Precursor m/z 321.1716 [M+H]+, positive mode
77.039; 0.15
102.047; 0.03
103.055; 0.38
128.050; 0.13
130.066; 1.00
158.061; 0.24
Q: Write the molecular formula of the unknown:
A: C19H20N4O
Q: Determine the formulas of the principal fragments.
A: 158.061 C10H8NO+; 130.066 C9H8N+; 128.050 C9H6N+; 77.039 C6H5+
Q: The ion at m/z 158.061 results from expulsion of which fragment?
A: C9H13N3
Q: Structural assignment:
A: Cn1ccc2ccc(C(=O)Nc3cccnc3N3CCCC3)cc21
Q: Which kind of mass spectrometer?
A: Bruker timsTOF Pro 2
Q: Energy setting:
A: 60 eV
Q: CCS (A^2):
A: 182.1
